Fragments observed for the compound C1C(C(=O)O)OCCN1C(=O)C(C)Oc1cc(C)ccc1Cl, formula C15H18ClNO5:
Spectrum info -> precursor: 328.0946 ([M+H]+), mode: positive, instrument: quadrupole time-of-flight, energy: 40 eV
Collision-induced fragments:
86.0608 999 C4H8NO+
105.0706 407 C8H9+
125.0163 258 C7H6Cl+
132.0666 242 C5H10NO3+
141.0478 356 C8H10Cl+
142.0874 287 C7H12NO2+
158.0821 680 C7H12NO3+
169.0425 966 C9H10ClO+
